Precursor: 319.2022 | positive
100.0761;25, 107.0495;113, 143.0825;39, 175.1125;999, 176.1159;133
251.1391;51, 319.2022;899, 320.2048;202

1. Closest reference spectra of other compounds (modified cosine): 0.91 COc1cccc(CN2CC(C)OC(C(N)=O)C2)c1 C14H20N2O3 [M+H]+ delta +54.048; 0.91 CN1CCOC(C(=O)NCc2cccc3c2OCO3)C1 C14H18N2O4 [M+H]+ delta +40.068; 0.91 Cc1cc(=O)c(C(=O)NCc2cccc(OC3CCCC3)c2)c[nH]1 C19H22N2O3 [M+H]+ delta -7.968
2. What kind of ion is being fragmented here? [M+H]+
3. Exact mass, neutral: 318.1943
4. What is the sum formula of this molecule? C18H26N2O3
5. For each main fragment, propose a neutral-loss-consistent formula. 251.1391 C13H19N2O3+, 175.1125 C12H15O+, 107.0495 C7H7O+
6. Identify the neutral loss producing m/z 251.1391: C5H8
7. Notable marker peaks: 100.0761 = methylene-morpholinium
8. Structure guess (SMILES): CC1CN(Cc2cccc(OC3CCCC3)c2)CC(C(N)=O)O1
9. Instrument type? Bruker timsTOF Pro 2
10. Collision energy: 20 eV
11. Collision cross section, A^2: 186.6
